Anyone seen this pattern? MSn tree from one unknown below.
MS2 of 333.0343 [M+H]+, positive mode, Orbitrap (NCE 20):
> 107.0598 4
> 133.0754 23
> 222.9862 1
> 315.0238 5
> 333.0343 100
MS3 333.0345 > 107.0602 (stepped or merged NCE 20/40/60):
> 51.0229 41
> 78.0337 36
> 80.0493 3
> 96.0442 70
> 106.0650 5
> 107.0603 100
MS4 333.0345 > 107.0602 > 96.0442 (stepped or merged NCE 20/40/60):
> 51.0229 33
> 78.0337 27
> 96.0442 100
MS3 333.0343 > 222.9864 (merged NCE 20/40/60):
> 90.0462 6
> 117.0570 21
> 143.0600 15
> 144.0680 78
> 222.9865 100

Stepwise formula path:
C14H14BrN4O+ -(C8H7BrN2O)-> C6H7N2+
C14H14BrN4O+ -(C5H6N2O)-> C9H8BrN2+
Formula: C14H13BrN4O
Smiles: c1c(Br)cncc1C(=O)NC1CN(c2ccccn2)C1
